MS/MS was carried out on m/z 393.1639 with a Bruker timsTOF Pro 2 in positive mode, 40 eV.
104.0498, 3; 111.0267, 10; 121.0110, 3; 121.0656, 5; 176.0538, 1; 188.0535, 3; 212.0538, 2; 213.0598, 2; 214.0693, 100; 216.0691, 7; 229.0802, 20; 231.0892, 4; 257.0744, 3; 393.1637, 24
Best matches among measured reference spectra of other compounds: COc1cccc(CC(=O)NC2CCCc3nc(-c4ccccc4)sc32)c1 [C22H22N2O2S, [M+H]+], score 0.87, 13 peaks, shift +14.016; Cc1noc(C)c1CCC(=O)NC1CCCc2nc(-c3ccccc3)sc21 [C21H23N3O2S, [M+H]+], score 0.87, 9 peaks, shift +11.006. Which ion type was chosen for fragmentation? [M+H]+. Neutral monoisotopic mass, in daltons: 392.1558. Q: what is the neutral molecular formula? C23H24N2O2S. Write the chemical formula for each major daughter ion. 257.0744 C14H13N2OS+; 229.0802 C13H13N2S+; 214.0693 C13H12NS+; 188.0535 C11H10NS+; 121.0656 C8H9O+. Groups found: amide; methoxy; benzene ring; thiazole. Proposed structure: COc1ccccc1CCC(=O)NC1CCCc2nc(-c3ccccc3)sc21.
